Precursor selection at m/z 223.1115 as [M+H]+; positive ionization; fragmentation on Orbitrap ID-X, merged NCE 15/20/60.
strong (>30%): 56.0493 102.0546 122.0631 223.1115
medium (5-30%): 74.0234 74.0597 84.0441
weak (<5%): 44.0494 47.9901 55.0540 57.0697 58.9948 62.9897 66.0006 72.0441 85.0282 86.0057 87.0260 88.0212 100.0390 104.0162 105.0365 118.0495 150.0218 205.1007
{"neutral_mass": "222.1038", "candidate_formulas": "C16H14O (-1.1 ppm), C8H18N2O3S (+1.8 ppm), C11H14F4 (+4.8 ppm); 5 CHNOPSFCl formulas within 5 ppm", "formula": "C8H18N2O3S", "precursor_ion": "C8H19N2O3S+", "fragments": "122.0631 C4H12NOS+; 102.0546 C4H8NO2+; 56.0493 C3H6N+", "diagnostic_ions": "57.0697 = butyl cation", "groups": "carboxylic acid, primary amine", "smiles": "CCCCS(=N)(=O)CCC(N)C(=O)O"}
